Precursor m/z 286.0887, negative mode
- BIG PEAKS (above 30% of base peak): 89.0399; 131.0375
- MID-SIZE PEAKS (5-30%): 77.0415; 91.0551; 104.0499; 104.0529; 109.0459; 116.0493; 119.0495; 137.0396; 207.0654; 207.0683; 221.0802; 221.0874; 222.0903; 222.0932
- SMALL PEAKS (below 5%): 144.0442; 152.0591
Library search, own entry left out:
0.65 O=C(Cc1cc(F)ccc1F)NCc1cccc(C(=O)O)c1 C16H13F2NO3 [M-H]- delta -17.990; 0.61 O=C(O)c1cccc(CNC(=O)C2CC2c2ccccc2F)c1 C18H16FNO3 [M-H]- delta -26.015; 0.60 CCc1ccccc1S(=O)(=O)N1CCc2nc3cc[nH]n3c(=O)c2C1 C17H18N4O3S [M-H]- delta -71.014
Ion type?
[M-H]-
Candidate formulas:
C16H14FNO3 (+0.7 ppm), C14H16F3NS (+1.5 ppm), C8H18FN3O5S (+3.0 ppm), C13H15F2NO4 (-3.3 ppm); 34 CHNOPSFCl formulas within 10 ppm
Which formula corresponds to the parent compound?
C16H14FNO3
Assign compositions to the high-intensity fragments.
131.0375 C8H5NO-, 109.0459 C7H6F-, 89.0399 C7H5-
Structure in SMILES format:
Cc1ccc(F)c(C(=O)NCc2cccc(C(=O)O)c2)c1
Instrument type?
Bruker timsTOF Pro 2
CE:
40 eV
CCS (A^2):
175.1
